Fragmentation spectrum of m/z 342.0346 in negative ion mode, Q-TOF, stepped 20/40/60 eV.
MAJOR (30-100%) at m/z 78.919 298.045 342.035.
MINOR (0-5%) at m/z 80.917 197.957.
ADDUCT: [M-H]-
FORMULA: C14H18BrNO4
GROUPS: carboxylic acid; amide; alcohol; benzene ring; aryl bromide
SMILES: CC(C)C(C)(O)CNC(=O)c1cc(Br)cc(C(=O)O)c1
